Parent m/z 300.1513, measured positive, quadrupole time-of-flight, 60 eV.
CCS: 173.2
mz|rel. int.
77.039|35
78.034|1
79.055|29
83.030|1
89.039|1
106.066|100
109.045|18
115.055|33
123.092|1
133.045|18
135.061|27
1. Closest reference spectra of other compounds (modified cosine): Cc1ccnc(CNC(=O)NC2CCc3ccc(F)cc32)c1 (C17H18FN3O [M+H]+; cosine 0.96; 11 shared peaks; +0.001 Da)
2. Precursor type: [M+H]+
3. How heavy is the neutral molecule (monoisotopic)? 299.1434
4. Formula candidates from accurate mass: C17H18FN3O (+2.1 ppm), C12H24F2NO3P (-7.2 ppm), C14H22FN3OS (-9.2 ppm); 25 CHNOPSFCl formulas within 10 ppm
5. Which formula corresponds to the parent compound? C17H18FN3O
6. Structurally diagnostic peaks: 109.045 = fluorobenzyl, 77.039 = phenyl
7. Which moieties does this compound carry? urea, benzene ring, pyridine, aryl fluoride
8. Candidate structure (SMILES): Cc1ccc(CNC(=O)NC2CCc3ccc(F)cc32)nc1
